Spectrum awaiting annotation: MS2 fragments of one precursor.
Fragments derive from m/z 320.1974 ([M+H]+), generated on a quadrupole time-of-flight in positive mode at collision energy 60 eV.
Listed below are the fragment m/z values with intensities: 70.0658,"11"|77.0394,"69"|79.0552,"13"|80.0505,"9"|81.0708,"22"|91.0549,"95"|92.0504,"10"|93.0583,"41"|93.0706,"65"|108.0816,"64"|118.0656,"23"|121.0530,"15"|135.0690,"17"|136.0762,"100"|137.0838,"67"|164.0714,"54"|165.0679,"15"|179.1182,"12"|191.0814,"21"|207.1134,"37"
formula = C17H25N3O3
smiles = c1(C(=O)N2CCNC(=O)C2CC(C)C)cc(C(C)C)[nH]c(=O)c1
